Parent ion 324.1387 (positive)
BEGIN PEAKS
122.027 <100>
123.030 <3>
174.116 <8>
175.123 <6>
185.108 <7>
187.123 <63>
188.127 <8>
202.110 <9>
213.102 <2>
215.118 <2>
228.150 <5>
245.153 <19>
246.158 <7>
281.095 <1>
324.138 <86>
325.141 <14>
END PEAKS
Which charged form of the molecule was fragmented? [M+H]+. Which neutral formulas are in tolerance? C15H18F5NO (+1.8 ppm), C12H19F6NO2 (-1.8 ppm), C15H21N3O3S (+3.3 ppm), C8H21F3N5O3P (-6.2 ppm), C15H24ClF2NS (+8.7 ppm); 41 CHNOPSFCl formulas within 10 ppm. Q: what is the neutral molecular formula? C15H21N3O3S. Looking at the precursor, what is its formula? C15H22N3O3S+. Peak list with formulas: 245.153 C14H19N3O+, 228.150 C14H18N3+, 202.110 C12H14N2O+, 187.123 C12H15N2+, 185.108 C12H13N2+, 175.123 C11H15N2+, 174.116 C11H14N2+, 122.027 C3H8NO2S+. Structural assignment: CCCn1ccc2ccc(NC(=O)CN(C)S(C)(=O)=O)cc21. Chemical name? 2-(N-methylmethanesulfonamido)-N-(1-propyl-1H-indol-6-yl)acetamide. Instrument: Bruker timsTOF Pro 2. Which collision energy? 20 eV. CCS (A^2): 178.2.
